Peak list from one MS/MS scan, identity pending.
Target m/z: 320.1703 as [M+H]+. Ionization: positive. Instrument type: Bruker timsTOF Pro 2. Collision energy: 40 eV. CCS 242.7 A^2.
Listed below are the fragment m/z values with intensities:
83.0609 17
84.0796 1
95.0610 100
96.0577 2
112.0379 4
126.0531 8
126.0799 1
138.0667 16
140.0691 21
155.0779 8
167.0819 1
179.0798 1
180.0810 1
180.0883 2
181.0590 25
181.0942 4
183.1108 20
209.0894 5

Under [M+H]+, neutral M equals 320.1703 - 1.0073 = 319.1630 Da.
Entry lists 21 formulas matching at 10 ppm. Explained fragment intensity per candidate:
C9H22N9O2P -1.2 ppm, 98%
C13H20F3N5O +3.2 ppm, 99%
C15H21N5O3 -4.4 ppm, 96%
best_formula=C13H20F3N5O ppm_error=+3.2 rdbe=5
Reading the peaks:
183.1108 C7H14F3N2+, loss of C6H7N3O
181.0590 C6H8F3N2O+, loss of C7H13N3
140.0691 C5H9F3N+, loss of C8H12N4O
138.0667 C6H8N3O+, loss of C7H13F3N2
83.0609 C4H7N2+, loss of C9H14F3N3O
Fragment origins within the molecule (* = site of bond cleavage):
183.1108 *N1CCCN(CC(F)(F)F)CC1
138.0667 *C(=O)NCc1cnn(C)c1
83.0609 *c1cnn(C)c1
Which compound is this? N-[(1-methyl-1H-pyrazol-4-yl)methyl]-4-(2,2,2-trifluoroethyl)-1,4-diazepane-1-carboxamide, C13H20F3N5O, SMILES Cn1cc(CNC(=O)N2CCCN(CC(F)(F)F)CC2)cn1.
